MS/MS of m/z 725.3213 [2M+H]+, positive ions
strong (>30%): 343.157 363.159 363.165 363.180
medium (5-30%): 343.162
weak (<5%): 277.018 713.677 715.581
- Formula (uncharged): C18H20F2N4O2
- Equivalents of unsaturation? 10
- What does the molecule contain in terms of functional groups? amide, lactam, benzene ring, pyrazole
- Elucidated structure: Cc1nn(C(F)F)c(C)c1CC(=O)Nc1ccc2c(c1)CCCC(=O)N2
- Compound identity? 2-[1-(difluoromethyl)-3,5-dimethyl-1H-pyrazol-4-yl]-N-(2-oxo-2,3,4,5-tetrahydro-1H-1-benzazepin-7-yl)acetamide
- Which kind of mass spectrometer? Bruker timsTOF Pro 2
- CE: 40 eV
- Collision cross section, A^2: 291.6
